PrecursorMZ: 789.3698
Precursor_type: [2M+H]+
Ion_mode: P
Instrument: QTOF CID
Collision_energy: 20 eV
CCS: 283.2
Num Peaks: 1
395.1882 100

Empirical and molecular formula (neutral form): C22H23FN4O2
Precursor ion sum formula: C44H47F2N8O4+
Determine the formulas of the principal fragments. 395.1882 C22H24FN4O2+
Double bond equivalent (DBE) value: 13
